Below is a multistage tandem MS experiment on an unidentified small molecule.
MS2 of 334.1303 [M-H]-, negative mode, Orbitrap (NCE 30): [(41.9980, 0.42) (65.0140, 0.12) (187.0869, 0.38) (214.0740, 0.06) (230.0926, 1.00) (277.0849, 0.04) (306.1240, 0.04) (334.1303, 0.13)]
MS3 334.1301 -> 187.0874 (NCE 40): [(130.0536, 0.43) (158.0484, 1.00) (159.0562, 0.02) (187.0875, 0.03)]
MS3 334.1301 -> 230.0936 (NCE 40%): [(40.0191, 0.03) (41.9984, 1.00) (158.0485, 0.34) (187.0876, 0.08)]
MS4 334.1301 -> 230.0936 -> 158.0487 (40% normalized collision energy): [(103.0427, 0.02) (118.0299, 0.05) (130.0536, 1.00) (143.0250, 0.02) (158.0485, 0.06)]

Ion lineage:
C18H16N5O2- -(C7H5N3O)-> C11H11N2O-
C18H16N5O2- -(C6H4N2)-> C12H12N3O2- -(C3H6NO)-> C9H6N2O-
Q: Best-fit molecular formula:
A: C18H17N5O2
Q: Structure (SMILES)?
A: CCOc1cccc(-c2cc(C(=O)NN=Cc3cccnc3)[nH]n2)c1
